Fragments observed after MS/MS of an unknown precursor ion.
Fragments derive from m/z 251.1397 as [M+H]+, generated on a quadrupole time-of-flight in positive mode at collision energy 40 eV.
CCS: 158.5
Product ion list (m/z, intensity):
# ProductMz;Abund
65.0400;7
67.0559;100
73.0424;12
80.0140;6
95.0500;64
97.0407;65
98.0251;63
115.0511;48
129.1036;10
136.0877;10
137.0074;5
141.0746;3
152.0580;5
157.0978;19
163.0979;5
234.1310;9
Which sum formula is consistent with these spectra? C13H18N2O3
Functional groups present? amide, imide
Any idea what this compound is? N-[2,5-dioxo-1-(propan-2-yl)pyrrolidin-3-yl]cyclopent-3-ene-1-carboxamide
Assigned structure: C(=O)(NC1CC(=O)N(C(C)C)C1=O)C1CC=CC1
